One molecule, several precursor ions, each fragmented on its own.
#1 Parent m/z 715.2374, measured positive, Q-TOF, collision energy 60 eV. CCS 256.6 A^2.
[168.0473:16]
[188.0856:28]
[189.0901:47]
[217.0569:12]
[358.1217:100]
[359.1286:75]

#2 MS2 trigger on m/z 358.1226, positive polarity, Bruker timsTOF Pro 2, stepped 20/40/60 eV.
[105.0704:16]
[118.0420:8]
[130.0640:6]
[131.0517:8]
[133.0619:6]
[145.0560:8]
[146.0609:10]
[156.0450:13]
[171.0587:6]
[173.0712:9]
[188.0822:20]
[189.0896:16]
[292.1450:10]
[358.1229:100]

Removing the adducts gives 357.1151 from 715.2374 as [2M+H]+; 357.1153 from 358.1226 as [M+H]+.
What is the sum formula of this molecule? C18H19N3O3S
Annotate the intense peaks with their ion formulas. from the [2M+H]+ precursor, 358.1217 C18H20N3O3S+, 168.0473 C8H10NOS+
Proposed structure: c1cccc(-c2cc(NS(=O)(=O)c3ccc(C)cc3C)[nH]n2)c1OC
